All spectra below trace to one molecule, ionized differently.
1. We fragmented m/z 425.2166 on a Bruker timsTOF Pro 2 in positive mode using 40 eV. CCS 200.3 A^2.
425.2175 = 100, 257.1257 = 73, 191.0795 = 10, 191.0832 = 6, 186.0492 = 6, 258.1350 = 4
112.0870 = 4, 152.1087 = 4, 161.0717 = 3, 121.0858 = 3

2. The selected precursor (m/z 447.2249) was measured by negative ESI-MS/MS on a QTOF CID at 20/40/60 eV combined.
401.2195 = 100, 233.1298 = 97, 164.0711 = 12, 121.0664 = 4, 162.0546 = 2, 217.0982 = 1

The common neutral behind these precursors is 402.2274 from 425.2166 as [M+Na]+, 402.2267 from 447.2249 as [M+HCOO]-.
FORMULA	C21H30N4O4
FRAGMENTS	from the [M+Na]+ precursor, 258.1350 C13H19N2NaO2+; 257.1257 C13H18N2NaO2+; 191.0795 C8H12N2NaO2+; 152.1087 C9H14NO+; 112.0870 C5H10N3+
SMILES	CCCN1CC(NC(=O)N2CCN(C(=O)c3ccc(C)c(OC)c3)CC2)CC1=O
